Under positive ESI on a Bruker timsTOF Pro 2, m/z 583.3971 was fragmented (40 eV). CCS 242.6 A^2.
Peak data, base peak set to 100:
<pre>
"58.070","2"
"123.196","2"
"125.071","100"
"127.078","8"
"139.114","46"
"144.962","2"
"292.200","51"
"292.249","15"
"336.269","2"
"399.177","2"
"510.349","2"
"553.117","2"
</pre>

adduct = [2M+H]+
neutral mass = 291.1947
formula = C16H25N3O2
smiles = C1CCCCC(C(CN)C(=O)NCc2cncc(O)c2)C1
name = 3-amino-2-cycloheptyl-N-[(5-hydroxypyridin-3-yl)methyl]propanamide
